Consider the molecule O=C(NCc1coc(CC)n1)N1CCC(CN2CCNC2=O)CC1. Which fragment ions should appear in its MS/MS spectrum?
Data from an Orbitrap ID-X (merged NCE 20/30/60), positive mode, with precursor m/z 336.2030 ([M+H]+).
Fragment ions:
(56.0493 | 6), (82.0649 | 13), (98.0962 | 18), (99.0551 | 62), (110.0599 | 14), (153.0658 | 12), (184.1444 | 100), (210.1236 | 19)
